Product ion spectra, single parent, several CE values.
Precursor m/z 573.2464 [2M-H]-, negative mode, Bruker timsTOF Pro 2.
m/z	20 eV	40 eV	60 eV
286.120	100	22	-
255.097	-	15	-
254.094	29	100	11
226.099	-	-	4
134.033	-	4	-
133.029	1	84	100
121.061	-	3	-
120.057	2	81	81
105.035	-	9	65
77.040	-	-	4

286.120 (C15H16N3O3-) is most intense at low collision energy but is overtaken by 133.029 (C8H5O2-) at high collision energy.
Empirical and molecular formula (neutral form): C15H17N3O3. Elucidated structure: COC(C(=O)N1CCc2[nH]ncc2C1)c1ccc(O)cc1.
